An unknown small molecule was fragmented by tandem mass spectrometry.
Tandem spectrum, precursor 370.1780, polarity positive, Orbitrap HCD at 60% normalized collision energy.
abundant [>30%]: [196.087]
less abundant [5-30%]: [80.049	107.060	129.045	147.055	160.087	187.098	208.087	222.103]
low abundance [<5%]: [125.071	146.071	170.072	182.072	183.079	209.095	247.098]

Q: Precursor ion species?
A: [M+H]+
Q: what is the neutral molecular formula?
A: C21H19N7
Q: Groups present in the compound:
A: pyridine, imidazole
Q: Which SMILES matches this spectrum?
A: Cc1ncc(C)n2nc(C3CC3c3nc4c5cccnc5ccn4c3C)nc12
